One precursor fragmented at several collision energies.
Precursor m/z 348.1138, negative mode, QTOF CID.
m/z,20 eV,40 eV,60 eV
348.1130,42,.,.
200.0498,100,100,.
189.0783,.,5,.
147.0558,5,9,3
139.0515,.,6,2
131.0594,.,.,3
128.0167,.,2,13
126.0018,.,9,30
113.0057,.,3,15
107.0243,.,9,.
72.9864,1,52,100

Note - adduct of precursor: [M-H]-
MS2 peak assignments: 200.0498 C7H10N3O2S-
Formula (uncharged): C15H19N5O3S
In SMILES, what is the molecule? COC(=O)CCCc1nnc(NC(=O)NCc2ncccc2C)s1
Substance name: methyl 4-[5-({[(3-methylpyridin-2-yl)methyl]carbamoyl}amino)-1,3,4-thiadiazol-2-yl]butanoate
